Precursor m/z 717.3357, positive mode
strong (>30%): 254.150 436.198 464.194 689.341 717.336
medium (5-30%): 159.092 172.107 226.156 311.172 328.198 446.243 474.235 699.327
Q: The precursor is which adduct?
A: [M+H]+
Q: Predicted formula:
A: C36H44N8O8
Q: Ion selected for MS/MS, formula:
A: C36H45N8O8+
Q: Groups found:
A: lactam; phenol; benzene ring; indole; pyrrolidine
Q: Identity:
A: Cyclo(glycyltryptophylprolylglycylvalylglycyltyrosyl)
Q: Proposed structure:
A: CC(C)C1NC(=O)CNC(=O)C2CCCN2C(=O)C(Cc2c[nH]c3ccccc23)NC(=O)CNC(=O)C(Cc2ccc(O)cc2)NC(=O)CNC1=O
Q: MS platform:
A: Orbitrap ID-X
Q: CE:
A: NCE 20%
